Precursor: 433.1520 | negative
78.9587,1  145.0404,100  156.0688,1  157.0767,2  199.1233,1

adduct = [M-H]-
candidate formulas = C23H22N4O5 (+0.6 ppm), C16H32Cl2N2O7 (+1.4 ppm), C22H26O9 (+3.7 ppm), C19H30O9S (-4.1 ppm); 101 CHNOPSFCl formulas within 5 ppm
formula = C23H22N4O5
fragments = 145.0404 C8H5N2O-
smiles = CC1(C)NC2N(C1=O)c1ccccc1C2(O)CC(C(=O)O)n1cnc2ccccc2c1=O
name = Tryptoquivaline Q
instrument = Orbitrap ID-X
collision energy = 60% (normalized)
